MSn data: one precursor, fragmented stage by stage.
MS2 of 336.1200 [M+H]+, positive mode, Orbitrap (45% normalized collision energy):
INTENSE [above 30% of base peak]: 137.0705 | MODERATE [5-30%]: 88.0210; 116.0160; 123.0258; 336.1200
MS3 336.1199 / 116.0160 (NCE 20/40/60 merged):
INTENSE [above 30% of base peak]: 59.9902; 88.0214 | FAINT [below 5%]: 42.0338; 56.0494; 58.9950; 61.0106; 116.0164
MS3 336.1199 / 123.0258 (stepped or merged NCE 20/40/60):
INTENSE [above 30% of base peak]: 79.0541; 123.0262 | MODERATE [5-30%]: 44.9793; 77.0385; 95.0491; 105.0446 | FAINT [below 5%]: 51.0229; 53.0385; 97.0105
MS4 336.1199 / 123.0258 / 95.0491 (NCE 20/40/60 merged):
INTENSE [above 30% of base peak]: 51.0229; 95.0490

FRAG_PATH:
C16H22N3OS2+, minus C12H16N2S gives C4H6NOS+
C16H22N3OS2+, minus C9H15N3OS gives C7H7S+
1. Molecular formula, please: C16H21N3OS2
2. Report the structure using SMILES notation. Cc1nn(C)c(C)c1C(=O)N1CCSC(c2cccs2)CC1
